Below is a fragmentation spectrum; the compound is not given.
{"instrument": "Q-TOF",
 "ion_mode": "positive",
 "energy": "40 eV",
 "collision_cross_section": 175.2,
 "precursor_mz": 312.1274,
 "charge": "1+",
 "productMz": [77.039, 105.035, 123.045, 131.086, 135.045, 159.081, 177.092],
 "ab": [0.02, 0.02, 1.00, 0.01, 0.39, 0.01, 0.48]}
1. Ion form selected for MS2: [M+H]+
2. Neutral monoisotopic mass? 311.1191
3. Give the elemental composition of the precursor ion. C15H22NO4S+
4. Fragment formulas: 177.092 C11H13O2+, 135.045 C8H7O2+, 123.045 C7H7O2+
5. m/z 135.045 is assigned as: C8H7O2+
6. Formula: C15H21NO4S
7. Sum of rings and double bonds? 6
8. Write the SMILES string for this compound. CS(=O)(=O)C1CN(Cc2ccc3c(c2)OCCCCO3)C1
